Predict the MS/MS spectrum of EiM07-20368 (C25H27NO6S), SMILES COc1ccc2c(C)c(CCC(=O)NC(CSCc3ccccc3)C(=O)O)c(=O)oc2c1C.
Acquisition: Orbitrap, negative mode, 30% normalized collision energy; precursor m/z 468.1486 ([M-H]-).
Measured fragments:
123.0265, Intensität 100 <C7H7S->
136.0394, Intensität 3
231.1014, Intensität 27 <C14H15O3->
257.0809, Intensität 6 <C15H13O4->
